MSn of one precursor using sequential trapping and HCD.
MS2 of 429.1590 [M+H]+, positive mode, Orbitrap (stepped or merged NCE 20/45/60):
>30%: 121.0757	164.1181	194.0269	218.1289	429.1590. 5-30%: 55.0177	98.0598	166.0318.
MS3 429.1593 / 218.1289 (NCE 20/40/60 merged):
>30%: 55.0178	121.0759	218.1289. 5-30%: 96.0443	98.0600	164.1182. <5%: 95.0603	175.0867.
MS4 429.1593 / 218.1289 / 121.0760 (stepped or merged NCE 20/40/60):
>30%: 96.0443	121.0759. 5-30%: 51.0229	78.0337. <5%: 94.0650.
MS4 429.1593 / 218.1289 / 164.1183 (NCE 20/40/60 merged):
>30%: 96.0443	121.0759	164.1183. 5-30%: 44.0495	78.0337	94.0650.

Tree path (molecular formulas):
C21H25N4O4S+, minus C9H9NO3S gives C12H16N3O+, minus C5H7NO gives C7H9N2+
C21H25N4O4S+, minus C9H9NO3S gives C12H16N3O+, minus C3H2O gives C9H14N3+
FORMULA: C21H24N4O4S
SMILES: CN1C(=O)Cc2cc(S(=O)(=O)CCC(=O)N3CCN(c4ccccn4)CC3)ccc21
NAME: 1-METHYL-5-{3-OXO-3-[4-(PYRIDIN-2-YL)PIPERAZIN-1-YL]PROPANESULFONYL}-2,3-DIHYDRO-1H-INDOL-2-ONE
